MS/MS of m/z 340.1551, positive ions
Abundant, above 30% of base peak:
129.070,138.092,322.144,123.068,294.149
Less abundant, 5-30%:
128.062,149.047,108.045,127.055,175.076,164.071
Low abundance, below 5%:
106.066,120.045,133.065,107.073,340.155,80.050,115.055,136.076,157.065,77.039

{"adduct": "[M+H]+", "neutral_mass": "339.1471", "candidate_formulas": "C12H23ClFN5O3 (+1.4 ppm), C20H21NO4 (+2.3 ppm), C14H23F2NO6 (-4.5 ppm), C10H20ClF2N9 (-5.9 ppm); 47 CHNOPSFCl formulas within 10 ppm", "formula": "C20H21NO4", "precursor_ion": "C20H22NO4+", "smiles": "COc1ccccc1N(C)C(=O)CC1(C(=O)O)Cc2ccccc2C1", "instrument": "Bruker timsTOF Pro 2", "collision_energy": "stepped 20/40/60 eV", "ccs": "172.3"}
